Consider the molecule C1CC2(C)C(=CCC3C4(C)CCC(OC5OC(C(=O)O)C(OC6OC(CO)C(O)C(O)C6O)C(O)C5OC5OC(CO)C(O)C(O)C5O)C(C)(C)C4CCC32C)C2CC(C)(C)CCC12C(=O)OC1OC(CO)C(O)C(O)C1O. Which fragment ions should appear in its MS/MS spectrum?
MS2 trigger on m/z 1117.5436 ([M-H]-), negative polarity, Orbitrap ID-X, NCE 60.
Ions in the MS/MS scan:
- large: 101.0238 [C4H5O3-] / 89.0241 [C3H5O3-] / 85.0291 [C4H5O2-] / 71.0134 [C3H3O2-]
- medium: 113.0242 [C5H5O3-]
